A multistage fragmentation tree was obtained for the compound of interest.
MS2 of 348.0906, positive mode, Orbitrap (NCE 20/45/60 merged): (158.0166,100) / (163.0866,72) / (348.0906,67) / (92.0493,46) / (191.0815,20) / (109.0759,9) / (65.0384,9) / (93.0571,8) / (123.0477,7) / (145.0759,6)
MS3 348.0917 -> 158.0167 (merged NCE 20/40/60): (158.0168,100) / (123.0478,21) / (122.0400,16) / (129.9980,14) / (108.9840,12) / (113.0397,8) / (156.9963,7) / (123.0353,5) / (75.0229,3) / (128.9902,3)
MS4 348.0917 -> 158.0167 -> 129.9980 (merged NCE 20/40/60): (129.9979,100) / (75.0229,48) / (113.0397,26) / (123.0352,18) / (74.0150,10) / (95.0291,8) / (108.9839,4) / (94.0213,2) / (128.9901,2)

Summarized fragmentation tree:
C17H16ClFN3O2+ -(C10H10N2O2)-> C7H6ClFN+ -(CH2N)-> C6H4ClF+
{"adduct": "[M+H]+", "formula": "C17H15ClFN3O2", "smiles": "c1cncc(CNC(=O)C2CC(=O)N(c3ccc(Cl)c(F)c3)C2)c1", "name": "EiM08-09420"}
